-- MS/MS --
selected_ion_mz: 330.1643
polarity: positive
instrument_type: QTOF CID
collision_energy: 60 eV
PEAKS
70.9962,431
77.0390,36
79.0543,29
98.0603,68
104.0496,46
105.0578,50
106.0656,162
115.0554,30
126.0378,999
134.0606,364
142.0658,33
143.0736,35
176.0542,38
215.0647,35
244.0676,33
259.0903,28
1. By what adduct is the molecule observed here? [M+H]+
2. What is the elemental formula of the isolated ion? C18H24N3OS+
3. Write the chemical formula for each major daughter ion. 134.0606 C8H8NO+; 126.0378 C6H8NS+; 106.0656 C7H8N+
4. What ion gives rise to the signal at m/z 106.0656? C7H8N+
5. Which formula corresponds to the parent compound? C18H23N3OS
6. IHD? 9
7. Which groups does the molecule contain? amide, aniline nitrogen, benzene ring, pyrrolidine, thiazole
8. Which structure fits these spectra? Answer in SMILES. CCc1nc(CNc2ccc(C(=O)N3CCCC3)cc2C)cs1
